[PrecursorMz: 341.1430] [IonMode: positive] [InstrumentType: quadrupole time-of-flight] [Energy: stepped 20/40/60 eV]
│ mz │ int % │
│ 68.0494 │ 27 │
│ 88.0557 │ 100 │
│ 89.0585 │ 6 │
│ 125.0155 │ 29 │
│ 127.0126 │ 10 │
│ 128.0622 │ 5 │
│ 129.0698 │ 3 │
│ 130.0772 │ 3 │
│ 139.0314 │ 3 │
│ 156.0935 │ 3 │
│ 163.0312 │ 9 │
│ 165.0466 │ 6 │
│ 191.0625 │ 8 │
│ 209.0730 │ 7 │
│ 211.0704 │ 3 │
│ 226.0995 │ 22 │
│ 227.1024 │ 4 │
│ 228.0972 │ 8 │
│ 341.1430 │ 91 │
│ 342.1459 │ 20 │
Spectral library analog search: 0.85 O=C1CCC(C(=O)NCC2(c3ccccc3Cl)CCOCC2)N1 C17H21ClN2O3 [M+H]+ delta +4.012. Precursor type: [M+H]+. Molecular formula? C17H22ClFN2O2. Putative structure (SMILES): O=C(NCC1(c2ccccc2Cl)CCOCC1)C1CC(F)CN1.
